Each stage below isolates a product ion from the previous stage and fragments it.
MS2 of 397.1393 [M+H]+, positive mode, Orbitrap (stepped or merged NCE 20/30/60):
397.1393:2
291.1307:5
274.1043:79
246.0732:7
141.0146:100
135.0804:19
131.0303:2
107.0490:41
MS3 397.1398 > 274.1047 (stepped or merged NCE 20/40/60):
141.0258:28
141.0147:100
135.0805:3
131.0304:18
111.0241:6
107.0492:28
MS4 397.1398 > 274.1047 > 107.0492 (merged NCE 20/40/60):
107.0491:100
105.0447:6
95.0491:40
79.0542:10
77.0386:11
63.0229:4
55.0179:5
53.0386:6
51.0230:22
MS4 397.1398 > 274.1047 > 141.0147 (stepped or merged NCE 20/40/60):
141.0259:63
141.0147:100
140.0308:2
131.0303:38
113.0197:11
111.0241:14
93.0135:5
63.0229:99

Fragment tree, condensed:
C19H23F2N2O3S+ -(C3H9NO2S)-> C16H14F2NO+ -(C9H11N)-> C7H3F2O+
FORMULA	C19H22F2N2O3S
SMILES	CC(CNS(=O)(=O)C(C)C)c1ccc(NC(=O)c2cc(F)cc(F)c2)cc1
